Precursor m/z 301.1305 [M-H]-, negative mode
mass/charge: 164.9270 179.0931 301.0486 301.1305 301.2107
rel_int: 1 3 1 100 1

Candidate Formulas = C15H18N4O3 (-0.4 ppm), C14H22O7 (+4.0 ppm), C12H19FN4O4 (-4.2 ppm); 17 CHNOPSFCl formulas within 5 ppm
Formula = C15H18N4O3
Smiles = Cc1cc(C(=O)Nc2nn(C)c3c2CC(C)C(=O)N3)c(C)o1
Instrument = Orbitrap ID-X
Collision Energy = NCE 20
